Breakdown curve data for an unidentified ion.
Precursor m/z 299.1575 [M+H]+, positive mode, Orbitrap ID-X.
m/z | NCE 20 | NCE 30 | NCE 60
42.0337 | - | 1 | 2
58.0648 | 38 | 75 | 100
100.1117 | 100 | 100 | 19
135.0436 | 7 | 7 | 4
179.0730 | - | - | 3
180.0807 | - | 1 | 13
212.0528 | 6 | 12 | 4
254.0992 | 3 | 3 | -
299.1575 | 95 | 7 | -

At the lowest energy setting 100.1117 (C6H14N+) is the base peak; at the highest, 58.0648 (C3H8N+) is.
Fragments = 212.0528 C13H10NS+; 180.0807 C13H10N+; 100.1117 C6H14N+; 58.0648 C3H8N+
Formula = C18H22N2S
Class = Phenothiazines
Smiles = CC(CN(C)C)CN1c2ccccc2Sc2ccccc21
Name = trimeprazine
